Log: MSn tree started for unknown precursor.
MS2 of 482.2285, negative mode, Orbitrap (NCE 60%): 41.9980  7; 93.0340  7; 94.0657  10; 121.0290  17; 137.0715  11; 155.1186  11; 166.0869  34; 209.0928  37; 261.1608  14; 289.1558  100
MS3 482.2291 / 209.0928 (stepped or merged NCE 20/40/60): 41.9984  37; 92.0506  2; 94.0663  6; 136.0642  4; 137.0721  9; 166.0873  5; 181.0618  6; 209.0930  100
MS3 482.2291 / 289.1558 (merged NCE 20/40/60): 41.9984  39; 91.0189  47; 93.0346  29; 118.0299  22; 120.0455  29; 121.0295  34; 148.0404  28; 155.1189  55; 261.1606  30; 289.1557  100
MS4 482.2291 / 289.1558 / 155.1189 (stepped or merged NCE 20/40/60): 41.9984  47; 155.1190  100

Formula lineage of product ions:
C26H32N3O6-, minus C16H19NO3 gives C10H13N2O3-
C26H32N3O6-, minus C10H11NO3 gives C16H21N2O3-, minus C8H6O2 gives C8H15N2O-
Adduct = [M-H]-
Formula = C26H33N3O6
Smiles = N1(C(=O)c2[nH]c(C)c(C(=O)OCC)c2C)CCC(C(C)C(=O)NCc2ccc3c(c2)OCO3)CC1
